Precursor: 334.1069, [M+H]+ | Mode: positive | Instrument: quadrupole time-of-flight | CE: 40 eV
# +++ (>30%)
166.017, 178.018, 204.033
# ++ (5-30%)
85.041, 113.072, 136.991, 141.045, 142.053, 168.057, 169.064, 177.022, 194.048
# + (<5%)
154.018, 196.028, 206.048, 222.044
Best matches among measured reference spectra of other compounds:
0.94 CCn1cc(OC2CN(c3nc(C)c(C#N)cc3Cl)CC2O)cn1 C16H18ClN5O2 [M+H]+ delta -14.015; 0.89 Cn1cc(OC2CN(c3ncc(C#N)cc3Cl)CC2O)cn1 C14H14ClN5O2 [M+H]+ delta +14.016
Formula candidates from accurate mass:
C15H16ClN5O2 (+1.1 ppm), C13H21ClN3O3P (-3.8 ppm), C9H21Cl2N5O4 (+7.7 ppm); 74 CHNOPSFCl formulas within 10 ppm
Top-ranked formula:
C15H16ClN5O2
What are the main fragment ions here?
204.033 C10H7ClN3+, 194.048 C9H9ClN3+, 178.018 C8H5ClN3+, 177.022 C9H6ClN2+, 166.017 C7H5ClN3+, 136.991 C6H2ClN2+, 113.072 C5H9N2O+, 85.041 C3H5N2O+
Q: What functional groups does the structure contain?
alcohol, nitrile, pyridine, pyrrolidine, pyrazole, aryl chloride
Proper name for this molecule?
5-chloro-6-[(3R,4R)-3-[(1-ethyl-1H-pyrazol-4-yl)oxy]-4-hydroxypyrrolidin-1-yl]pyridine-3-carbonitrile
Which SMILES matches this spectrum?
CCn1cc(OC2CN(c3ncc(C#N)cc3Cl)CC2O)cn1
